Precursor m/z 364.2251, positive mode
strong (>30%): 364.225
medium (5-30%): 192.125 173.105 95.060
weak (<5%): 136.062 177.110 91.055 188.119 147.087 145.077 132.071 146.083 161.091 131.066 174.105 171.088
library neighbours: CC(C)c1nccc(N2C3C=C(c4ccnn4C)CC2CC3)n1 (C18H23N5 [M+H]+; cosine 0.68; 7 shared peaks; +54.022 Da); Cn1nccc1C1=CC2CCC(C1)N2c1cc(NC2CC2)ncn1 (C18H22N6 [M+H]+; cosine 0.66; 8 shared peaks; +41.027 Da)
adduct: [M+H]+
neutral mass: 363.2171
candidate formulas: C20H25N7 (+1.9 ppm), C19H35ClFNS (+4.3 ppm), C18H35Cl2N3 (-8.2 ppm); 30 CHNOPSFCl formulas within 10 ppm
formula: C20H25N7
smiles: Cn1nccc1C1=CC2CCC(C1)N2c1ccc2nnc(C(C)(C)C)n2n1
instrument: Bruker timsTOF Pro 2
collision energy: 20/40/60 eV combined
ccs: 193.2
